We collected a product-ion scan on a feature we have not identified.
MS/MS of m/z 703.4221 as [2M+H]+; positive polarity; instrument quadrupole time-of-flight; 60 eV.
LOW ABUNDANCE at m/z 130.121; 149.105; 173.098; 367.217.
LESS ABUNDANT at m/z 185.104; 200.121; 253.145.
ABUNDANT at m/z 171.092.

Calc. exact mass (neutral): 351.2059. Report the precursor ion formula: C40H51N10O2+. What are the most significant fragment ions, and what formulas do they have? 171.092 C11H11N2+. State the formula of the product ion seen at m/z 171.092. C11H11N2+. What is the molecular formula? C20H25N5O. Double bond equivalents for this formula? 11. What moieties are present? secondary amine; benzene ring; pyrazole. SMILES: Cc1nn(-c2ccccc2)cc1CNCC1CCOC1c1cnn(C)c1.
